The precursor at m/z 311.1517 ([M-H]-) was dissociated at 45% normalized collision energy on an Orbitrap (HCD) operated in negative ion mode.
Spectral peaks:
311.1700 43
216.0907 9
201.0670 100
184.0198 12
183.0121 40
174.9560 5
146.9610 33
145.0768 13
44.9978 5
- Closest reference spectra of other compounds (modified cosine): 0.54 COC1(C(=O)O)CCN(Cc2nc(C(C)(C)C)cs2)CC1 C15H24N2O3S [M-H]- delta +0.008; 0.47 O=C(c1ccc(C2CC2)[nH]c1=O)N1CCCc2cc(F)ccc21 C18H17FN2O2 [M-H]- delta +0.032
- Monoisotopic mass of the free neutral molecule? 312.1586
- Possible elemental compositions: C17H20N4O2 (+1.1 ppm), C14H21FN4O3 (-2.5 ppm), C17H28OS2 (+2.6 ppm), C12H21ClN8 (+3.9 ppm); 15 CHNOPSFCl formulas within 5 ppm
- Formula: C17H20N4O2
- Parent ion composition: C17H19N4O2-
- Annotate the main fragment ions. 216.0907 C12H12N2O2-, 201.0670 C11H9N2O2-, 145.0768 C9H9N2-
